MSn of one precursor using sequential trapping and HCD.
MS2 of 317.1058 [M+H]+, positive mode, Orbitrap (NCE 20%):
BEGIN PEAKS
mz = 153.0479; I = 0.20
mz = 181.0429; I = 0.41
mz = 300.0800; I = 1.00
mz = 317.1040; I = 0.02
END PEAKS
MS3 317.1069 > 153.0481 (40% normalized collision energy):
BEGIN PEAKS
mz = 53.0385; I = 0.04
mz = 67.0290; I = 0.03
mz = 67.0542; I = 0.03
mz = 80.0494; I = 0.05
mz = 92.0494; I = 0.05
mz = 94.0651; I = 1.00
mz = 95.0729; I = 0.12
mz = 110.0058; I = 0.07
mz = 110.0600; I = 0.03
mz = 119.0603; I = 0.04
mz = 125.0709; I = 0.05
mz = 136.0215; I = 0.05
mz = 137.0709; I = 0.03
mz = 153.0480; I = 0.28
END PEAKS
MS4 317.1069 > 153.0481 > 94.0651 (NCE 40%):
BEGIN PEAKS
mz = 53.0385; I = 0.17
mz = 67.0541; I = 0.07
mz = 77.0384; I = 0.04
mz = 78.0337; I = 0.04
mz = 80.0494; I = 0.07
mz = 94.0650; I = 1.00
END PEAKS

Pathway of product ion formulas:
C15H17N4O2S+ -(C8H8N2O2)-> C7H9N2S+ -(CHNS)-> C6H8N+
1. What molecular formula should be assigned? C15H16N4O2S
2. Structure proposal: Cc1cc(C)nc(SCC(=O)Nc2oc(C)c(C)c2C#N)n1
